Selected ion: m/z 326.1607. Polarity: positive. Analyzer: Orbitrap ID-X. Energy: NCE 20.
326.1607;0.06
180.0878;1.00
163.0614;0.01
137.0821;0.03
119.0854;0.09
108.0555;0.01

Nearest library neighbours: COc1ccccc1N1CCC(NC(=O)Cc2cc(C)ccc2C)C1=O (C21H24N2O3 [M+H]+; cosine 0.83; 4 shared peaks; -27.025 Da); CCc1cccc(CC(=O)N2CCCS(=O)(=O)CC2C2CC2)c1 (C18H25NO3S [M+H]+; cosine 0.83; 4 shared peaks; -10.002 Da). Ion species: [M+H]+. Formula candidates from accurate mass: C17H27NOS2 (+0.1 ppm), C9H20F5N5O2 (-0.9 ppm), C17H19N5O2 (-1.4 ppm), C12H19F4N5O (+2.6 ppm), C11H25Cl2N7 (-4.4 ppm); 16 CHNOPSFCl formulas within 5 ppm. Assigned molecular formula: C17H19N5O2. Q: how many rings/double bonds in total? 11. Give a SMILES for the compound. Cc1cc(-c2nnc(NC(=O)Cc3ccc(C)c(C)c3)o2)n(C)n1.
